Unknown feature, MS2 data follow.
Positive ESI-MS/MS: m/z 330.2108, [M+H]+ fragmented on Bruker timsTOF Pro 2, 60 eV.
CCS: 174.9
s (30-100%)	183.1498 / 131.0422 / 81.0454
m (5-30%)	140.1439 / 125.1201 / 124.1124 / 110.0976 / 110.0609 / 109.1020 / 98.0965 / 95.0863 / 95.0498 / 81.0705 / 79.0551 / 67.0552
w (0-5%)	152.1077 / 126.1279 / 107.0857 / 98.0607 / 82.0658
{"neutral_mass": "329.2027", "formula": "C15H25F2N5O", "groups": "tertiary amine; urea; piperidine; imidazole", "smiles": "CN1CCCC(C)(C)C1CNC(=O)NCc1nccn1C(F)F"}
